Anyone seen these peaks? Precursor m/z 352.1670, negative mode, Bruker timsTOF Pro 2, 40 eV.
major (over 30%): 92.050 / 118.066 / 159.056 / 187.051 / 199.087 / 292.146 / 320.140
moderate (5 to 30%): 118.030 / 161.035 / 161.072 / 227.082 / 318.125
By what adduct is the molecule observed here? [M-H]-. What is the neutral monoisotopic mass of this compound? 353.1739. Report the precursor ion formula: C20H22N3O3-. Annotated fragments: 320.140 C19H18N3O2-, 292.146 C18H18N3O-, 227.082 C13H11N2O2-, 199.087 C12H11N2O-, 187.051 C10H7N2O2-, 159.056 C9H7N2O-, 118.066 C8H8N-, 92.050 C6H6N-. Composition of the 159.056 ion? C9H7N2O-. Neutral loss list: CH4O (methanol) to 320.140. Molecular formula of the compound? C20H23N3O3. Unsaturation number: 11. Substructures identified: amide; methoxy; carbamate; benzene ring; pyridine; piperidine. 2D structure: COC(=O)Nc1cccc(C(=O)N2CCC(Cc3cccnc3)CC2)c1.
